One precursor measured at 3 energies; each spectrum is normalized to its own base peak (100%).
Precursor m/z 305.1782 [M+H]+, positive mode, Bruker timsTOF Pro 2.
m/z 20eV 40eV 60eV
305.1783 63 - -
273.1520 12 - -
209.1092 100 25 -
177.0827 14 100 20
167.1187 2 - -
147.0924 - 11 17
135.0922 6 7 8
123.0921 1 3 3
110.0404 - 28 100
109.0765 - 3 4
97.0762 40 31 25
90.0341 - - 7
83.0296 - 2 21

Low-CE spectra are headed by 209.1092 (C11H14FN2O+); high-CE spectra are headed by 110.0404 (C6H5FN+).
Fragments: 273.1520 C15H18FN4+, 209.1092 C11H14FN2O+, 177.0827 C10H10FN2+, 110.0404 C6H5FN+, 97.0762 C5H9N2+
Formula: C16H21FN4O
Smiles: COC1CC(c2nc(C)c(C)[nH]2)N(Cc2ccncc2F)C1
Name: 4-{[(2S,4R)-2-(4,5-dimethyl-1H-imidazol-2-yl)-4-methoxypyrrolidin-1-yl]methyl}-3-fluoropyridine
